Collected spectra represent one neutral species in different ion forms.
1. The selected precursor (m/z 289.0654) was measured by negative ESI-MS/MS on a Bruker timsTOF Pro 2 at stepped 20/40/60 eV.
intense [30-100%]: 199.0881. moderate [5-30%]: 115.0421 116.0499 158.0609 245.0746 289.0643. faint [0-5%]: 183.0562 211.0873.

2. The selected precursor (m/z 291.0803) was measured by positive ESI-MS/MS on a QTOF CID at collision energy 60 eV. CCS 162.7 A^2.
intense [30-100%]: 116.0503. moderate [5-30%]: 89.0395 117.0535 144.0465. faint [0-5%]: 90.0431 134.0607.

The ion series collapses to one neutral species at 290.0727 from 289.0654 as [M-H]-, 290.0730 from 291.0803 as [M+H]+.
Composition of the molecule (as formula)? C14H14N2O3S
Annotate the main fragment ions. from the [M-H]- precursor, 245.0746 C13H13N2OS-, 211.0873 C13H11N2O-, 199.0881 C12H11N2O-, 116.0499 C8H6N-
SMILES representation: O=C(NC1(C(=O)O)CCSC1)c1cccc2[nH]ccc12
Library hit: 3-(1H-indole-4-amido)thiolane-3-carboxylic acid
